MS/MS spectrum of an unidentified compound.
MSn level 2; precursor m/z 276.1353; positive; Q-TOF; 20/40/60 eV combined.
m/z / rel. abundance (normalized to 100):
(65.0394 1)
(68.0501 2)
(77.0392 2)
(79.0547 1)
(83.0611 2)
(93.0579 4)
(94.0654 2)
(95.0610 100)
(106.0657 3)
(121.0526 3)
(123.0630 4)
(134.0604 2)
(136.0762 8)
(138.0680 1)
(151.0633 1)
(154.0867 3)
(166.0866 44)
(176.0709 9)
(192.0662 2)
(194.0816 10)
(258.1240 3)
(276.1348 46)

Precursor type [M+H]+; M(neutral) = 276.1353 - 1.0073 = 275.1280 Da.
17 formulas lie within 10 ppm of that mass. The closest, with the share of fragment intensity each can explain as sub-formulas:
C11H18FN3O4 -0.4 ppm, 82%
C14H17N3O3 +3.8 ppm, 95%
C9H18ClN7O +6.9 ppm, 82%
C8H18N7O2P +7.5 ppm, 92%
Top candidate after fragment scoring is C14H17N3O3 at +3.8 ppm with RDBE 8.
Can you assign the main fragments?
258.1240 C14H16N3O2+, loss of water (H2O)
194.0816 C10H12NO3+, loss of C4H6N2
176.0709 C10H10NO2+, loss of C4H8N2O
166.0866 C9H12NO2+, loss of C5H6N2O
136.0762 C8H10NO+, loss of C6H8N2O2
121.0526 C7H7NO+, loss of C7H11N2O2
95.0610 C5H7N2+, loss of C9H11NO3
93.0579 C6H7N+, loss of C8H11N2O3
We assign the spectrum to N-(3,5-dimethoxyphenyl)-2-(4-methyl-1H-pyrazol-1-yl)acetamide, formula C14H17N3O3, SMILES COc1cc(NC(=O)Cn2cc(C)cn2)cc(OC)c1.
